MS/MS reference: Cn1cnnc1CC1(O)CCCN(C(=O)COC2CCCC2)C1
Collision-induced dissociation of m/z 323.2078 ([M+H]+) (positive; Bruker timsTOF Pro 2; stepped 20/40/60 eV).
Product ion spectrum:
<mass_to_charge>84.0565 96.0816 97.0759 98.0718 100.0765 150.1038 154.0874 158.0823 162.1038 179.1303 197.1408 209.1410 237.1357 255.1463 305.1980 323.2084</mass_to_charge>
<relInt>0.058 0.408 0.041 0.083 0.030 0.097 0.044 0.029 0.047 0.475 0.199 0.026 0.150 0.719 0.024 1.000</relInt>
